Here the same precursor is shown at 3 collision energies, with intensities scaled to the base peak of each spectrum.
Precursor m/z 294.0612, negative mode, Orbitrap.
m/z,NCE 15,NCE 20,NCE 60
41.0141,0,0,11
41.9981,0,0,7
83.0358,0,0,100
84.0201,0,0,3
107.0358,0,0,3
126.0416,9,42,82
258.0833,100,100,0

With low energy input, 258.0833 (C8H12N5O5-) is the prominent product ion; with high energy input, 83.0358 (C2H3N4-) is.
So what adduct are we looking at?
[M+Cl]-
Key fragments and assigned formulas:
258.0833 C8H12N5O5-, 126.0416 C3H4N5O-, 83.0358 C2H3N4-
So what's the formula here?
C8H13N5O5
What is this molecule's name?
6-Amino-5-azacytidine
What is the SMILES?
Nc1nc(N)n(C2OC(CO)C(O)C2O)c(=O)n1
